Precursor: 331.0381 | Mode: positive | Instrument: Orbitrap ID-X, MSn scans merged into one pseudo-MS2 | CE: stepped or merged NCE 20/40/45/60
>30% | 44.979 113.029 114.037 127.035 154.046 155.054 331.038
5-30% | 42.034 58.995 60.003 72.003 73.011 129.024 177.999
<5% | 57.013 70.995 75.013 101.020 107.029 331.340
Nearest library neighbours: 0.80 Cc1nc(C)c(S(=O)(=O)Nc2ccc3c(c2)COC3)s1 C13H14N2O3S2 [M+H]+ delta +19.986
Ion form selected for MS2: [M+H]+
State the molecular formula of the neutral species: C13H12F2N2O2S2
Loss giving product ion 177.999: C8H5F2N
Deduced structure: Cc1nc(C)c(S(=O)(=O)N2CCc3c(F)cc(F)cc32)s1
